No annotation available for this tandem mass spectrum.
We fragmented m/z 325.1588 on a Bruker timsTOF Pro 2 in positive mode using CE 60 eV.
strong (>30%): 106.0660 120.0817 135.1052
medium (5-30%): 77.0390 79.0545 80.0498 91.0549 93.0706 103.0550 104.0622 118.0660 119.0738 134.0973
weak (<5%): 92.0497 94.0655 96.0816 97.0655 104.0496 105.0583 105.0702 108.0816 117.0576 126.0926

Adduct [M+H]+ -> M = 325.1588 - 1.0073 = 324.1515 Da
Within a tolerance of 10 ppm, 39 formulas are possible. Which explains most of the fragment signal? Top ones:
C14H18F2N6O +1.6 ppm, 100%
C11H19F3N6O2 -2.0 ppm, 100%
C16H24N2O3S +2.3 ppm, 100%
C16H21FN2O4 +9.2 ppm, 100%
C13H20N6O4 -9.5 ppm, 100%
While C16H24N2O3S and C13H20N6O4 explain an equal share of the peaks, the assignment goes to C16H24N2O3S (+2.3 ppm, RDBE 6).
Sub-formulas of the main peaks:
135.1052 C9H13N+, loss of C7H12NO3S
120.0817 C8H10N+, loss of C8H15NO3S
118.0660 C8H8N+, loss of C8H17NO3S
106.0660 C7H8N+, loss of C9H17NO3S
104.0622 C8H8+, loss of C8H17N2O3S
93.0706 C7H9+, loss of C9H16N2O3S
91.0549 C7H7+, loss of C9H18N2O3S
79.0545 C6H7+, loss of C10H18N2O3S
77.0390 C6H5+, loss of C10H20N2O3S; phenyl
The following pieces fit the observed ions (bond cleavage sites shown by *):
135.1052 *c1ccc(C)c(N(C)C)c1
93.0706 *c1ccc(C)c(*)c1
91.0549 *c1ccc(C)c(*)c1
The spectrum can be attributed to N,N,2-trimethyl-5-{2-oxa-7-azaspiro[4.4]nonane-7-sulfonyl}aniline, C16H24N2O3S, Cc1ccc(S(=O)(=O)N2CCC3(CCOC3)C2)cc1N(C)C.
